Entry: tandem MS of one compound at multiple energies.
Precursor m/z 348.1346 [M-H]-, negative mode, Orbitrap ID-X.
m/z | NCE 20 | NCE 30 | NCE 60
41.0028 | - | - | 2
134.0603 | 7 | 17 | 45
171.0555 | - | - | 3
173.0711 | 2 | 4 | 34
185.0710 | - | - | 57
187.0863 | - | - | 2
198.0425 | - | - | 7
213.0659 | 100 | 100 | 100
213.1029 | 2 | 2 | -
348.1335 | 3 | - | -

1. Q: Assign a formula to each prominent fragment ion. 213.0659 C12H9N2O2-; 185.0710 C11H9N2O-; 173.0711 C10H9N2O-; 134.0603 C8H8NO-
2. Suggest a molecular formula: C20H19N3O3
3. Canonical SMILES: CCc1nc(OCC(=O)Nc2cccc(C(C)=O)c2)c2ccccc2n1
